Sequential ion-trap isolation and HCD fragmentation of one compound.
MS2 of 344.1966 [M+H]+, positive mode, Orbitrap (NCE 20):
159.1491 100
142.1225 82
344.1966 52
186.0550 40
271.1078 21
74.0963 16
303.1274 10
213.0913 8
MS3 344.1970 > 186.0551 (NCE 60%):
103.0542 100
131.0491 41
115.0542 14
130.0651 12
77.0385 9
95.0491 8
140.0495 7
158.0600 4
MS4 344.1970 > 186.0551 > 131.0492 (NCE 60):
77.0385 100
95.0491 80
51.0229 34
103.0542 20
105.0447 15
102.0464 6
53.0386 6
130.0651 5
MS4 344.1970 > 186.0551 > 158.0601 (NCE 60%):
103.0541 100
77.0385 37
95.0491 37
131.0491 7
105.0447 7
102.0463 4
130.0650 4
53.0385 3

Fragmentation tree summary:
C19H26N3O3+ -(C8H18N2O)-> C11H8NO2+ -(C2HNO)-> C9H7O+
C19H26N3O3+ -(C8H18N2O)-> C11H8NO2+ -(CO)-> C10H8NO+
Which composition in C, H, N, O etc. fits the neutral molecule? C19H25N3O3. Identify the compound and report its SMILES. CCN(CC)C(=O)CCCNC(=O)Cc1cc2ccccc2c(=O)[nH]1.
